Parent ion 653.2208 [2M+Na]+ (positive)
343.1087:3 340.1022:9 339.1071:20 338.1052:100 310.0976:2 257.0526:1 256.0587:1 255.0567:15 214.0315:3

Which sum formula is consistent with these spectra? C15H17N5OS. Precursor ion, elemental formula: C30H34N10NaO2S2+. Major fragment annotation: 338.1052 C15H17N5NaOS+. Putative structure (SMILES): O=C1C(SCc2nnnn2C2CC2)CCN1c1ccccc1. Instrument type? Bruker timsTOF Pro 2. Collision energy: 40 eV. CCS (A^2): 247.0.
